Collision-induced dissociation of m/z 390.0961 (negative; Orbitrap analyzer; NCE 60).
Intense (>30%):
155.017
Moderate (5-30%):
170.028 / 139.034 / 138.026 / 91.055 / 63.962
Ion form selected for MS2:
[M-H]-
m/z 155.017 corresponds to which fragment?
C7H7O2S-
Neutral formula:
C18H21N3O3S2
Functional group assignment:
amide, sulfonamide, benzene ring, pyrrolidine, thiazole
Structural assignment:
c1cc(S(=O)(=O)N2CCCC2C(=O)Nc2nc3c(s2)CCC3)ccc1C
